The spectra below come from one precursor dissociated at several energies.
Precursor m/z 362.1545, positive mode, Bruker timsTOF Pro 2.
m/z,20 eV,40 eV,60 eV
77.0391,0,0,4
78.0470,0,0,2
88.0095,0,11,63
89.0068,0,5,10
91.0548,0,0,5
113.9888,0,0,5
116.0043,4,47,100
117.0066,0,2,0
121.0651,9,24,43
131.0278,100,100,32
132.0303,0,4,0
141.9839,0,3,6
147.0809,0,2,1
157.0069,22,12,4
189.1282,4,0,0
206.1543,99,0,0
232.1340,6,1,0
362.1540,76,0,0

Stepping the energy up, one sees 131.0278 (C4H7N2OS+) lose its lead to 116.0043 (C3H4N2OS+).
adduct: [M+H]+
formula: C18H23N3O3S
name: N-(5-methoxy-1,3-thiazol-2-yl)-2-(4-methoxyphenyl)azepane-1-carboxamide
smiles: COc1ccc(C2CCCCCN2C(=O)Nc2ncc(OC)s2)cc1
